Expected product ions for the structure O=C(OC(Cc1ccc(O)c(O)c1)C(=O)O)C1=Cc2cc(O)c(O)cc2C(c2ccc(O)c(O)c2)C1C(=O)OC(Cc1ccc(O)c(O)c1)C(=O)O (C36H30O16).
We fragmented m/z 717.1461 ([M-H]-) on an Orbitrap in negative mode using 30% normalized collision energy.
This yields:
TALL (>30%): m/z 339.0506 / 365.0662
MEDIUM (5-30%): m/z 109.0293 / 197.0452 / 243.0294 / 321.0770 / 353.0665 / 475.1036
